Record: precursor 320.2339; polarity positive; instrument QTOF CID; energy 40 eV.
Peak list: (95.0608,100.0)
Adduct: [M+H]+
Formula: C18H29N3O2
Fragments: 95.0608 C5H7N2+
Smiles: Cn1nccc1COCC(=O)N1CCC(C2CCCCC2)CC1
